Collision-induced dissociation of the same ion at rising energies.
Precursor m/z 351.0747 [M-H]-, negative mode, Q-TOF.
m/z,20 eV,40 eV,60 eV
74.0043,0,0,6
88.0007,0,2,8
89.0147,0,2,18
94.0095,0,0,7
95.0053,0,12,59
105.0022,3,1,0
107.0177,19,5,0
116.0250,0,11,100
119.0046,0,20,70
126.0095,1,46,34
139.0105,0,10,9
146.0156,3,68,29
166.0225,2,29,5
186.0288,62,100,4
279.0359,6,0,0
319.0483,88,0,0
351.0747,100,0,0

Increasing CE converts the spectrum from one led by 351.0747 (C12H14F3N4O3S-) to one led by 116.0250 (C6H2N3-).
1. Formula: C12H15F3N4O3S
2. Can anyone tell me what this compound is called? 2-methoxy-N-{[6-(trifluoromethyl)-[1,2,4]triazolo[4,3-a]pyridin-3-yl]methyl}propane-1-sulfonamide
3. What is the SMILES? COC(C)CS(=O)(=O)NCc1nnc2ccc(C(F)(F)F)cn12
